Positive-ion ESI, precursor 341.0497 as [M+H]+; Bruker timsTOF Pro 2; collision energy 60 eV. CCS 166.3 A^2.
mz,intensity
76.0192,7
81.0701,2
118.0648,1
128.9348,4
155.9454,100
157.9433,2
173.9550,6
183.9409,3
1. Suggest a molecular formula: C14H17BrN2O3
2. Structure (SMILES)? O=C(O)CCC1CCCCN1C(=O)c1ccc(Br)cn1
